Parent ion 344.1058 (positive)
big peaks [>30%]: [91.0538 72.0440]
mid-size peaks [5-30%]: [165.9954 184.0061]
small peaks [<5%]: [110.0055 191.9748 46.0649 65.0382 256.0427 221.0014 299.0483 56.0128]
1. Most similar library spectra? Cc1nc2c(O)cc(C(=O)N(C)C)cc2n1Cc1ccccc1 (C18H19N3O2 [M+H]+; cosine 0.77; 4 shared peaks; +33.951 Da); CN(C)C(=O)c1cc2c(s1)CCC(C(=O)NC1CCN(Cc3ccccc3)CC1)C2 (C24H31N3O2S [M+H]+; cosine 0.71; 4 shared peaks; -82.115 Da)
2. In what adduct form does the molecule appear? [M+H]+
3. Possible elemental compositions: C15H19F2N3S2 (-0.9 ppm), C17H17N3O3S (-1.6 ppm), C19H18ClNO3 (+2.9 ppm); 41 CHNOPSFCl formulas within 5 ppm
4. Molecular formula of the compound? C17H17N3O3S
5. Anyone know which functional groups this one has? amide, benzene ring, thiophene, pyrimidine
6. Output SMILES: Cc1c(C(=O)N(C)C)sc2[nH]c(=O)n(Cc3ccccc3)c(=O)c12
7. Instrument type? Orbitrap ID-X
8. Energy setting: NCE 60
